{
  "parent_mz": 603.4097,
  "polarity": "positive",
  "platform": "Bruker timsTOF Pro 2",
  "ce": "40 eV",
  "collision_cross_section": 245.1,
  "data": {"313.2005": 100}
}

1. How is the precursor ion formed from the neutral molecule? [2M+Na]+
2. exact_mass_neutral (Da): 290.2107
3. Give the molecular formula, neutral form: C16H26N4O
